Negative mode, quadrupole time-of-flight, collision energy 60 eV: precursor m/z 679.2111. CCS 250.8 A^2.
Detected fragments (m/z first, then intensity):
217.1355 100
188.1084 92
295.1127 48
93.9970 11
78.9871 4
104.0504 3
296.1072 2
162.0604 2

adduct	[2M-H]-
formula	C15H20N2O5S
precursor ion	C30H39N4O10S2-
fragments	217.1355 C13H17N2O-; 188.1084 C12H14NO-; 93.9970 CH4NO2S-; 78.9871 CH3O2S-
smiles	CS(=O)(=O)N1CCCC(C(=O)NC(C(=O)O)c2ccccc2)C1
